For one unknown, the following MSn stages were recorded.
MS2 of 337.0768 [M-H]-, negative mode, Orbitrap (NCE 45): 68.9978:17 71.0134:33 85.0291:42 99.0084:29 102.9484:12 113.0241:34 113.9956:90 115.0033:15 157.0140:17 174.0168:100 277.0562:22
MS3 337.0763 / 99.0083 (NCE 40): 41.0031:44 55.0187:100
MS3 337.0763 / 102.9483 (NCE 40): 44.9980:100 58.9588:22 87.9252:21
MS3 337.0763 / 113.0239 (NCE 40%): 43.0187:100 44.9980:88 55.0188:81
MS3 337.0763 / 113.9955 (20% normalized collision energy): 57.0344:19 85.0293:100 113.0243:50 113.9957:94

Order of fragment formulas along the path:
C12H17O11-, minus C8H14O8 gives C4H3O3-
C12H17O11-, minus C7H12O8 gives C5H5O3-
C12H17O11-, minus C8H15O7 gives C4H2O4-
Formula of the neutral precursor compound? C12H18O11
Pathway/superclass/class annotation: Carbohydrates / Saccharides / Monosaccharides
Candidate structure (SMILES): O=C1OC(C(O)CO)C(O)=C1OC1OC(CO)C(O)C(O)C1O
Give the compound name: ascorbyl glucoside
